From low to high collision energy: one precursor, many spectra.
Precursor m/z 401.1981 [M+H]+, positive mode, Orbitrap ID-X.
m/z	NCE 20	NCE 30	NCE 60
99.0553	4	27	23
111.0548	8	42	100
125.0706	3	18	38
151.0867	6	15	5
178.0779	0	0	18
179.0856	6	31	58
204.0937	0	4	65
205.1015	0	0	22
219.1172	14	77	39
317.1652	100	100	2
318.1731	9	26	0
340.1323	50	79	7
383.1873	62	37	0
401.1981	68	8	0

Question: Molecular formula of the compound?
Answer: C24H24N4O2
Question: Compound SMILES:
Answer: Cc1[nH]nc2c1C(c1cc(CO)cc(-c3ccccc3)c1)(C(C)C)C(C#N)=C(N)O2
Question: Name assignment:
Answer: SHIN1
